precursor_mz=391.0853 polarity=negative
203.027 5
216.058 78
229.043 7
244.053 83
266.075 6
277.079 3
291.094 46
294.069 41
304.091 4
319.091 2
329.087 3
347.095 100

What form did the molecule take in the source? [M-H]-. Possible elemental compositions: C20H13FN4O4 (+1.3 ppm), C10H14F2N10O3S (-3.4 ppm), C13H18F2N6O2S2 (+6.4 ppm); 184 CHNOPSFCl formulas within 10 ppm. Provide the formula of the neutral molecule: C20H13FN4O4. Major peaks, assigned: 347.095 C19H12FN4O2-, 294.069 C16H9FN3O2-, 266.075 C15H9FN3O-. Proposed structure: O=C1CCC2(C(=O)O)N1c1ccc(F)cc1-c1nc(=O)c(-c3ccccc3)nn12. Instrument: Bruker timsTOF Pro 2. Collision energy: 20 eV. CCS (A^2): 253.8.
